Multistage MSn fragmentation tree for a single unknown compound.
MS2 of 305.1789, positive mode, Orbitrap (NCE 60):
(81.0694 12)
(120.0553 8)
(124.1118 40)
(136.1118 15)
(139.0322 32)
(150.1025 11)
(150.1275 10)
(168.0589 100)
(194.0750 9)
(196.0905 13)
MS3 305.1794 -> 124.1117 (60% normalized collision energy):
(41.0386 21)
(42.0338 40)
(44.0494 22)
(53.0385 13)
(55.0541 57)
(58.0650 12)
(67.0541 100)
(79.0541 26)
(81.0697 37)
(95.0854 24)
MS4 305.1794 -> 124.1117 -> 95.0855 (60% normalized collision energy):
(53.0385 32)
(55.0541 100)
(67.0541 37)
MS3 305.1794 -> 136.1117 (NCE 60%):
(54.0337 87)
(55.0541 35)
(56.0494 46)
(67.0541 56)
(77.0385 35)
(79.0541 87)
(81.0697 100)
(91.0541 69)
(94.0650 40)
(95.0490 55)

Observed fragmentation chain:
C16H25N4S+ -(C8H11N3S)-> C8H14N+ -(CH3N)-> C7H11+
C16H25N4S+ -(C7H11N3S)-> C9H14N+
Identify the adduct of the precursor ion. [M+H]+
Give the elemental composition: C16H24N4S
Which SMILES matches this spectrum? C1CC2CN(C3CN(c4cc(C)nc(SC)n4)C3)CC2C1
